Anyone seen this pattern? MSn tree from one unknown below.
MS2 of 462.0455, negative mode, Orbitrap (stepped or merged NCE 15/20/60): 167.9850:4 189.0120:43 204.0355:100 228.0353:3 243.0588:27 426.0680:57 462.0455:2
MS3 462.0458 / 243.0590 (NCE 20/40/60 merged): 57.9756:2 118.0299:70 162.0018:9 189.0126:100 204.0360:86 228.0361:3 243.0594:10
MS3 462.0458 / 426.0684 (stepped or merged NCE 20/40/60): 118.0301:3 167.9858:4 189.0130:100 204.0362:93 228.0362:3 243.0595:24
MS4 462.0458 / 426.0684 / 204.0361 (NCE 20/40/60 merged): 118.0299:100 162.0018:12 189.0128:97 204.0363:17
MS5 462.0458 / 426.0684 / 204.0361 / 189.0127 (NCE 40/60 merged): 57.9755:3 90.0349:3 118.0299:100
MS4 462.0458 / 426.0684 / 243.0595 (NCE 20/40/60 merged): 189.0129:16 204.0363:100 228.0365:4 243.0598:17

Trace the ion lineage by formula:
C21H18Cl2N3O3S-, minus C8H7Cl2NO2 gives C13H11N2OS-
C21H18Cl2N3O3S-, minus ClH gives C21H17ClN3O3S-, minus C8H6ClNO2 gives C13H11N2OS-
ADDUCT	[M+Cl]-
FORMULA	C21H18ClN3O3S
SMILES	COc1ccc(-c2cn3c(CC(=O)Nc4ccc(OC)c(Cl)c4)csc3n2)cc1
